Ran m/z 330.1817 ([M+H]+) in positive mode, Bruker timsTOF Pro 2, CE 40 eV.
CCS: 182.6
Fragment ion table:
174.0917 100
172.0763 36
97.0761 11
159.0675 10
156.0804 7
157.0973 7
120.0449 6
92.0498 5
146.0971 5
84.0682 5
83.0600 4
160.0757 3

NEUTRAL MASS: 329.1739
PRECURSOR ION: C18H24N3O3+
FRAGMENTS: 174.0917 C11H12NO+, 172.0763 C11H10NO+, 97.0761 C5H9N2+
FORMULA: C18H23N3O3
RDBE: 9
SMILES: COCC(=O)N1CCN(Cc2ccc(O)c3nc(C)ccc23)CC1
